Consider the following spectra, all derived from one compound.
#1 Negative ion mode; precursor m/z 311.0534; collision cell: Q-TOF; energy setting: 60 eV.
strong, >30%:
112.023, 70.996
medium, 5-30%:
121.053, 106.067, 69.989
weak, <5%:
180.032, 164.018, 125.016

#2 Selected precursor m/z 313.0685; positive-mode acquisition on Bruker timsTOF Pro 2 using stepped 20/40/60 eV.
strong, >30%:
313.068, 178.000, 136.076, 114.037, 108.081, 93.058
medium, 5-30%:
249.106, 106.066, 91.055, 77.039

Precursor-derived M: 312.0607 from 311.0534 as [M-H]-; 312.0612 from 313.0685 as [M+H]+.
- Provide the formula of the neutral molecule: C13H16N2O3S2
- What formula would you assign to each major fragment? from the [M+H]+ precursor, 178.000 C5H8NO2S2+, 136.076 C8H10NO+, 114.037 C5H8NS+, 108.081 C7H10N+, 93.058 C6H7N+
- Best-matching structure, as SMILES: COc1cc(C)ccc1NS(=O)(=O)c1sc(C)nc1C
